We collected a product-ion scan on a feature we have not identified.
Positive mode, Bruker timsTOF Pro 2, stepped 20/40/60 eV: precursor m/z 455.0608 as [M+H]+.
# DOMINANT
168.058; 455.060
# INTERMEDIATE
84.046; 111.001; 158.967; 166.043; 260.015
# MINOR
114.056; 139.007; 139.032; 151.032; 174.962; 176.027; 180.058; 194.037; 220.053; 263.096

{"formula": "C20H20Cl2N2O4S", "smiles": "O=C(C1CN(S(=O)(=O)c2ccccc2Cl)CCO1)N1CCc2ccc(Cl)cc2C1"}
